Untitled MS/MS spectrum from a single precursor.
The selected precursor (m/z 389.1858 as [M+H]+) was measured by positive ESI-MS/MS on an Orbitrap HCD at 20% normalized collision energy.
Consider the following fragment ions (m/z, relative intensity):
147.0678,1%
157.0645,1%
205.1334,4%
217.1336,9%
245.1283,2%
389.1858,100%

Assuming [M+H]+, what neutral mass results? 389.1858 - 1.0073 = 388.1785 Da.
Neutral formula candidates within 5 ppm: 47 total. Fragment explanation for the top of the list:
C24H24N2O3 -0.4 ppm, 100%
C14H22F2N8O3 +0.6 ppm, 100%
C19H25ClN6O +1.8 ppm, 100%
Tied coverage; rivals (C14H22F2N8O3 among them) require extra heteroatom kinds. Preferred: C24H24N2O3, -0.4 ppm, RDBE 14.
Sub-formulas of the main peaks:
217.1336 C13H17N2O+, loss of C11H8O2
205.1334 C12H17N2O+, loss of C12H8O2
Possible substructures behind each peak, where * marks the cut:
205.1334 *Nc1ccc(N2CCCCC2=O)c(C)c1
Hence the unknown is Cc1cc(NC(=O)COc2ccc3ccccc3c2)ccc1N1CCCCC1=O, corresponding to C24H24N2O3.
